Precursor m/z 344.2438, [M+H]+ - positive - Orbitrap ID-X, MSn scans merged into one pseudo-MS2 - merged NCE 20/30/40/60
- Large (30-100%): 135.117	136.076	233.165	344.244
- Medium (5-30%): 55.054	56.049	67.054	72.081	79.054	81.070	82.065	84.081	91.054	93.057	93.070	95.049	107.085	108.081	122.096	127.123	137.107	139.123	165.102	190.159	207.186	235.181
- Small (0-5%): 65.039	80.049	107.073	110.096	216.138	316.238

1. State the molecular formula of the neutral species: C19H29N5O
2. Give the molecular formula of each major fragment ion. 135.117 C10H15+, 84.081 C5H10N+, 72.081 C4H10N+
3. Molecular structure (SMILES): Cc1c(C(=O)NC23CC4CC(CC(C4)C2)C3)nnn1C1CCNCC1
